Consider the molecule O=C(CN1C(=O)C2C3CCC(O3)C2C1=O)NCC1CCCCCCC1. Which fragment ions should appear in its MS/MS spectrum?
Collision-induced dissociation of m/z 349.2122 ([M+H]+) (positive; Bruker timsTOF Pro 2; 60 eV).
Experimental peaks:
77.039:148 79.054:176 81.070:93 91.055:137 95.050:999 106.066:172 107.049:89 108.045:334 112.040:70 123.045:904 124.076:120 134.060:181 136.040:130 151.040:56 152.071:289 180.066:438
